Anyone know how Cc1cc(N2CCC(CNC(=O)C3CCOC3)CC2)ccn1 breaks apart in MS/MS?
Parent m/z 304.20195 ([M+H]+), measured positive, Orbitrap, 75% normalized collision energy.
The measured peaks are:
mass, Relative
55.05398, 9
71.04868, 9
91.05387, 9
93.05689, 52
94.06470, 41
107.07253, 16
108.06773, 18
109.07543, 18
121.07555, 100
122.08342, 90
125.04675, 15
133.07559, 20
134.08340, 22
135.09139, 23
147.09126, 34
161.10687, 23
175.12277, 31
189.13829, 49
206.16498, 25
304.20221, 20
